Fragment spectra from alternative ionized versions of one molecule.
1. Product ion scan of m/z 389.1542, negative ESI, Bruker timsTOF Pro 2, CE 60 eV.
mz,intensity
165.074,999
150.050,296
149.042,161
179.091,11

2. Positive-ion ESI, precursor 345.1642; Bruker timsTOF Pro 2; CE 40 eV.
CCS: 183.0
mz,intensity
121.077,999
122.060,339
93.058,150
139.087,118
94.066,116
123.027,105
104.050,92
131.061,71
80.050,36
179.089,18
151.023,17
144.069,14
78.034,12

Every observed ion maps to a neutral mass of 344.1560 from 389.1542 as [M+HCOO]-; 344.1569 from 345.1642 as [M+H]+.
FORMULA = C19H24N2O2S
FRAGMENTS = from the [M+HCOO]- precursor, 165.074 C10H13S-, 150.050 C9H10S-, 149.042 C9H9S-
SMILES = CC(C)(C)c1ccc(SCC(=O)NC(CO)c2ccccn2)cc1
